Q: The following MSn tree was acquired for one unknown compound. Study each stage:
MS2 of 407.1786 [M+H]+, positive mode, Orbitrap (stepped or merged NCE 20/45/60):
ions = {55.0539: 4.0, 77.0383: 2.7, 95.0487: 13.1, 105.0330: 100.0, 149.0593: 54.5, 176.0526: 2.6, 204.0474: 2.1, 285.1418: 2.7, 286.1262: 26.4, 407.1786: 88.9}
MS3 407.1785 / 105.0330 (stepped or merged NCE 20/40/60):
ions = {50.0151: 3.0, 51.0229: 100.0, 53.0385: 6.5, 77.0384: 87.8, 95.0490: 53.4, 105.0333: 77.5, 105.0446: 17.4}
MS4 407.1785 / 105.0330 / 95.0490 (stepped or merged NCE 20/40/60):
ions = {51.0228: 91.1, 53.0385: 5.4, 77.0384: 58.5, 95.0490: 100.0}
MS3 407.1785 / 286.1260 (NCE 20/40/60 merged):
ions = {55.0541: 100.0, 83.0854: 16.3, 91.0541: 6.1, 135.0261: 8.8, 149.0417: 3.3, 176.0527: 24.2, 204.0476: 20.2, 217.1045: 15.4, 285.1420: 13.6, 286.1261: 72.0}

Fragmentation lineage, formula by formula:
C24H27N2O2S+, minus C17H22N2OS gives C7H5O+
C24H27N2O2S+, minus C7H7NO gives C17H20NOS+
formula: C24H26N2O2S
smiles: O=C(N=c1scc(-c2ccc(C3CCCCC3)cc2)n1CCO)c1ccccc1
